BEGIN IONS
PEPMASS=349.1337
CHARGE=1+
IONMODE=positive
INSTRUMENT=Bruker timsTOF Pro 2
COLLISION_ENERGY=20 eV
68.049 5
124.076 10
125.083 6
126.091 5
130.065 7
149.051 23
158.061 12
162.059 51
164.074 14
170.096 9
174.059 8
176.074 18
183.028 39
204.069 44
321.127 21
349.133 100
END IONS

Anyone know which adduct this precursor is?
[M+H]+
Calculate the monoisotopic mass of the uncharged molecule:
348.1256
What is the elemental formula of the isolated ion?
C16H21N4O3S+
Major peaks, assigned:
204.069 C8H14NO3S+, 176.074 C7H14NO2S+, 164.074 C6H14NO2S+, 162.059 C6H12NO2S+, 124.076 C7H10NO+
What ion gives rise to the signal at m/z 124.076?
C7H10NO+
Which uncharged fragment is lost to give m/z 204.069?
C8H7N3
Which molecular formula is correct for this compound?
C16H20N4O3S
Double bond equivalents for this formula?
9
Can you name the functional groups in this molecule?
amide; benzene ring
Propose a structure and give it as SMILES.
CS(=O)(=O)CCN(C(=O)Cn1cc(-c2ccccc2)nn1)C1CC1
